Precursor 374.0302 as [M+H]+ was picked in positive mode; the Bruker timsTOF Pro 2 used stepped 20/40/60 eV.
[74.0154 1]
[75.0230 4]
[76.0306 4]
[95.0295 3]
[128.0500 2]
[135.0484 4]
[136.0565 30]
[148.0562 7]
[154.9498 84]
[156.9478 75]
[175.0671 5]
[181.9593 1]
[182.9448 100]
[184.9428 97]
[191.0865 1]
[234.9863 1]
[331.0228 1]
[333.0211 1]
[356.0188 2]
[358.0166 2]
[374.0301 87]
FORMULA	C17H13BrFN3O
FRAGMENTS	182.9448 C7H4BrO+, 175.0671 C10H8FN2+, 95.0295 C6H4F+, 75.0230 C6H3+
SMILES	C(=O)(Nc1cnn(-c2ccccc2F)c1C)c1cccc(Br)c1
NAME	3-bromo-N-[1-(2-fluorophenyl)-5-methyl-1H-pyrazol-4-yl]benzamide
